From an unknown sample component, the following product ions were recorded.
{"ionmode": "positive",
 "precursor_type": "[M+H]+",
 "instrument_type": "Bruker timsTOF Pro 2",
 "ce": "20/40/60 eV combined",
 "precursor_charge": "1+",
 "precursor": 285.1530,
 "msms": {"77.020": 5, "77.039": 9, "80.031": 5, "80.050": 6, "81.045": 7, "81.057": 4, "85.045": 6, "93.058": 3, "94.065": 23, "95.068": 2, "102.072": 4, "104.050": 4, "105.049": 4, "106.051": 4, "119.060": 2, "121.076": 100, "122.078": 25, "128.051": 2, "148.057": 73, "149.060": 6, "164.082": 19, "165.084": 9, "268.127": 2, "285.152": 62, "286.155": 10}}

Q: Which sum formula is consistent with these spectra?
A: C13H18F2N4O
Q: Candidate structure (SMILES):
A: O=C(NC1CCc2[nH]ncc2C1)N1CCCC1C(F)F
